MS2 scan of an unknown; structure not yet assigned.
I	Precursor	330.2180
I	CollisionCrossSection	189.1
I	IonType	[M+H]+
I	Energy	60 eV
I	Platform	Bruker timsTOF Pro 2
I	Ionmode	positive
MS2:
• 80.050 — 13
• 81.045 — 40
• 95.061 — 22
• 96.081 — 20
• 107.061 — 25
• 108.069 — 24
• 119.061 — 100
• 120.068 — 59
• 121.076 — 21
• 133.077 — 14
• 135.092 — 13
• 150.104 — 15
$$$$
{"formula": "C19H27N3O2", "smiles": "CCCOc1ccc(OCCN2CCCC(c3ccn[nH]3)C2)cc1", "name": "1-[2-(4-propoxyphenoxy)ethyl]-3-(1H-pyrazol-5-yl)piperidine"}
